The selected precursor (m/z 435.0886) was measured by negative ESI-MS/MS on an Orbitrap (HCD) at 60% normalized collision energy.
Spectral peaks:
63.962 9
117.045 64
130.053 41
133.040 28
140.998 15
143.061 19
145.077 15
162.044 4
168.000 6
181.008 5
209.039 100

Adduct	[M-H]-
Neutral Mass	436.0972
Precursor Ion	C19H20ClN4O4S-
Fragments	209.039 C9H9N2O2S-, 145.077 C9H9N2-, 133.040 C7H5N2O-, 130.053 C8H6N2-, 117.045 C7H5N2-
Formula	C19H21ClN4O4S
Rdbe	11
Groups	methoxy, aniline nitrogen, sulfonamide, urea, benzene ring, aryl chloride
Smiles	COc1ccc(Cl)cc1NC(=O)NCCN1c2ccccc2N(C2CC2)S1(=O)=O
